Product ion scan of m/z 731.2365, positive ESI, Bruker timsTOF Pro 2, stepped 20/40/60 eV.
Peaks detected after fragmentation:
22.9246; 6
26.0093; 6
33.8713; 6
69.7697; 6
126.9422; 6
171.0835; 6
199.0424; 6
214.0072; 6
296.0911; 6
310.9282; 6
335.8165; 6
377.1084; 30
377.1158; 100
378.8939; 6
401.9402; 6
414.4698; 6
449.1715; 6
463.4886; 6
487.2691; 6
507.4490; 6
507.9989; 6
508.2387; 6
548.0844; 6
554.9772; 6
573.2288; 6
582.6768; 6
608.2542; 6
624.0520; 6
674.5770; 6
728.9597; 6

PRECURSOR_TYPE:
[2M+Na]+
Formula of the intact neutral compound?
C16H22N2O5S
Structure, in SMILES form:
O=S(=O)(NCC1CN(C2CC2)CCO1)c1cccc2c1OCCO2
